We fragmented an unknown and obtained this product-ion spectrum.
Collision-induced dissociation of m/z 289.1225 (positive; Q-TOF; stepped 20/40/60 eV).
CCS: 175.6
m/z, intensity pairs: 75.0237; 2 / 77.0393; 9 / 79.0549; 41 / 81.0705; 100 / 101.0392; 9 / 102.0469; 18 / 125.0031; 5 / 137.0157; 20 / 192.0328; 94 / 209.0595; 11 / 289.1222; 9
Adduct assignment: [M+H]+
What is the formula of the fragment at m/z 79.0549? C6H7+
Which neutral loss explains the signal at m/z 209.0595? C6H8
Diagnostic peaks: 77.0393 = phenyl
Which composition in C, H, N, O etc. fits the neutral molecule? C15H17ClN4
Any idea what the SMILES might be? Clc1ccc(-n2ncc(CNC3CCC4CC43)n2)cc1
Compound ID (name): N-{[2-(4-chlorophenyl)-2H-1,2,3-triazol-4-yl]methyl}bicyclo[3.1.0]hexan-2-amine
